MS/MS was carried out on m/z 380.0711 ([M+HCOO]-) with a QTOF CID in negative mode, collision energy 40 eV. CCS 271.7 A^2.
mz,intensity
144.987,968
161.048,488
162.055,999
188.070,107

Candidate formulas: C17H15ClFNO3 (+1.3 ppm), C12H18ClF4NOS (-1.4 ppm), C11H10FN9OS (+4.8 ppm), C17H18ClNO2S (-5.3 ppm), C15H17N3O2S2 (-9.9 ppm); 89 CHNOPSFCl formulas within 10 ppm. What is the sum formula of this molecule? C17H15ClFNO3. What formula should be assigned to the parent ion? C18H16ClFNO5-. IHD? 10. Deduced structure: O=C1CCc2ccc(OCCOc3ccc(F)cc3Cl)cc2N1.
